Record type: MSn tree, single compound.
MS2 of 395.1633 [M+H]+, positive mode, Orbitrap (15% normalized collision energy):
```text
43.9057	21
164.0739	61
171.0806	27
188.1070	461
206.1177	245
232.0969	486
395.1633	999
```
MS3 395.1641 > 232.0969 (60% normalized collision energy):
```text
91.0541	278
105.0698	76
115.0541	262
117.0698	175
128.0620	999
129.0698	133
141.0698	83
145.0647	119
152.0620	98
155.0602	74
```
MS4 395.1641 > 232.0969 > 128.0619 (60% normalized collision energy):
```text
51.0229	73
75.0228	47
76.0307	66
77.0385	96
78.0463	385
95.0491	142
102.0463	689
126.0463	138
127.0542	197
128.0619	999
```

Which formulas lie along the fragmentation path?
C19H27N2O5S+ -(C6H13NO2S)-> C13H14NO3+ -(C3H6NO3)-> C10H8+
Formula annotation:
C19H26N2O5S
What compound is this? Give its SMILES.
C1(CNC(=O)N2CCC(c3ccccc3C(=O)O)CC2)CCCCS1(=O)=O
